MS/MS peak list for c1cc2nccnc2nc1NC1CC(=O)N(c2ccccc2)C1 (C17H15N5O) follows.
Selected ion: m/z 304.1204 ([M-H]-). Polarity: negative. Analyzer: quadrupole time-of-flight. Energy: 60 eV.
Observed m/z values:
intense (30-100%): 145.052; 144.058; 118.041; 92.051. moderate (5-30%): 169.055. faint (0-5%): 183.068; 146.049.
